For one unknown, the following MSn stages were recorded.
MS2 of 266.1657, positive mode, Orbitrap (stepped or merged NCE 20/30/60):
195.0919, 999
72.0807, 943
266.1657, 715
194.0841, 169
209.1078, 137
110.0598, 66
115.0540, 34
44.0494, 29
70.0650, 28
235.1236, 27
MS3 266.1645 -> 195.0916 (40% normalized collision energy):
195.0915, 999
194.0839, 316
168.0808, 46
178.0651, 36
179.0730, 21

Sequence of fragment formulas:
C17H20N3+ -(C4H9N)-> C13H11N2+
In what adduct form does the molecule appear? [M+H]+
Neutral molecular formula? C17H19N3
Q: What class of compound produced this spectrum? Piperazinoazepines
Any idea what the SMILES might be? n1cccc2c1N1CCN(C)CC1c1ccccc1C2
Proper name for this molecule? mirtazapine
